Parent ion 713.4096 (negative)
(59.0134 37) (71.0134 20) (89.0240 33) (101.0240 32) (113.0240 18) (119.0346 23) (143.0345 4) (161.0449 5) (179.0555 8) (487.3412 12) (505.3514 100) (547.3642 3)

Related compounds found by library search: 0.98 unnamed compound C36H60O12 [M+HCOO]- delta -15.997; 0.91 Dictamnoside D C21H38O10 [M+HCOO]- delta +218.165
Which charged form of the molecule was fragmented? [M+HCOO]-
Which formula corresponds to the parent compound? C36H60O11
List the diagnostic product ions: 113.0240 = hexuronic-acid or hexose ring fragment; 59.0134 = acetate or sugar cross-ring ion
Any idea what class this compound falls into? Terpene glycosides
What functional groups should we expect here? ester; alcohol; glycoside; steroid-type tetracycle
2D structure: CC(CCC(O)C(C)(C)O)C1CCC2(C)C3CCC4C(C)(C(=O)OC5OC(CO)C(O)C(O)C5O)C(O)CC(O)C45CC35CCC12C
Which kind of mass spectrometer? Orbitrap ID-X
Which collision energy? 30% (normalized)
